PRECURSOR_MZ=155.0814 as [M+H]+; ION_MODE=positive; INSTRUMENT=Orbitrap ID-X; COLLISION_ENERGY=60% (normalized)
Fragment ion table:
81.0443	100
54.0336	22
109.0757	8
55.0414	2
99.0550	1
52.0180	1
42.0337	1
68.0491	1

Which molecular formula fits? C7H10N2O2. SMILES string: CCn1cc(CC(=O)O)cn1.
